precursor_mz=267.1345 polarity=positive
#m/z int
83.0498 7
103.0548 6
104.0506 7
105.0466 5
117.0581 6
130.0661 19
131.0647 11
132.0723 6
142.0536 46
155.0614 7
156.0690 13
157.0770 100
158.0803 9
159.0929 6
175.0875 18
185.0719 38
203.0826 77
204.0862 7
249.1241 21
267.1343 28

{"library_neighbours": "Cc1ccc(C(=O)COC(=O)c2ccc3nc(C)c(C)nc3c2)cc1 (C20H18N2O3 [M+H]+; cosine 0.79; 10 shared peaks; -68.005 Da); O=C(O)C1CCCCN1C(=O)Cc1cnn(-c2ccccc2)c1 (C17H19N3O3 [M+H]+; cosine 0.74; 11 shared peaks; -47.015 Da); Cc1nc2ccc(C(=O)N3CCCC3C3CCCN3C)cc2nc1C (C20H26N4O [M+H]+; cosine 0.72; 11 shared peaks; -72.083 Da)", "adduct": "[M+H]+", "formula": "C13H18N2O4", "groups": "carboxylic acid, alcohol, pyridine", "smiles": "O=C(O)c1cccc(NCC2(O)CC(OCC)C2)n1", "name": "6-{[(3-ethoxy-1-hydroxycyclobutyl)methyl]amino}pyridine-2-carboxylic acid", "instrument": "Bruker timsTOF Pro 2", "collision_energy": "20/40/60 eV combined", "ccs": "160.8"}
